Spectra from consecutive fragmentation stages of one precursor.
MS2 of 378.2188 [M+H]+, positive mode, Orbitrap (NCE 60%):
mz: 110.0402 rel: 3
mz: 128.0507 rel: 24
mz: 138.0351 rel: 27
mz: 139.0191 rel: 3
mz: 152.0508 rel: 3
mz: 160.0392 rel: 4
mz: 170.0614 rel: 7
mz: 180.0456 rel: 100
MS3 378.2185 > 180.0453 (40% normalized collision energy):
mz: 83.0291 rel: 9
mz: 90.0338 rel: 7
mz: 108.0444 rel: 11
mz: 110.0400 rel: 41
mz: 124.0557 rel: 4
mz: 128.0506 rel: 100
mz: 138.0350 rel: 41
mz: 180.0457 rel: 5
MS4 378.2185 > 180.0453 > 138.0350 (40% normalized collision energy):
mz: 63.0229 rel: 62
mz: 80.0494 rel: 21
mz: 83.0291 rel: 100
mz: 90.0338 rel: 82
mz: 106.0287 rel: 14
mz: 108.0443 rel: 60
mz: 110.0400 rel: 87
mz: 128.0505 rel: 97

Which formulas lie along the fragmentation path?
C20H29FN3O3+ -(C11H22N2O)-> C9H7FNO2+ -(C2H2O)-> C7H5FNO+
1. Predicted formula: C20H28FN3O3
2. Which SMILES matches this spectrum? CC(=O)Nc1cc(C(=O)N2CCC(CCN3CCOCC3)CC2)ccc1F
